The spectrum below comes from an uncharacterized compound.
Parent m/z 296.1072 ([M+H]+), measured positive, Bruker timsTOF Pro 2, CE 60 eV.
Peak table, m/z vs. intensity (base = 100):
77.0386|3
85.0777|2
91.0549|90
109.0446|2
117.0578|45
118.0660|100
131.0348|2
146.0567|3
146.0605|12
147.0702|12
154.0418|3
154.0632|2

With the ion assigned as [M+H]+, the free molecule has mass 296.1072 - 1.0073 = 295.0999.
34 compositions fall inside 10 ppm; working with C13H17N3O3S (+2.9 ppm; RDBE 7).
Which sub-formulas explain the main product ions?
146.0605 C9H8NO+, loss of C4H10N2O2S
118.0660 C8H8N+, loss of C5H10N2O3S
117.0578 C8H7N+, loss of C5H11N2O3S
91.0549 C7H7+, loss of C6H11N3O3S; benzyl/tropylium
77.0386 C6H5+, loss of C7H13N3O3S; phenyl
It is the C13H17N3O3S compound drawn as NC1CCN(S(=O)(=O)c2ccc3c(c2)C(=O)NCC3)C1.
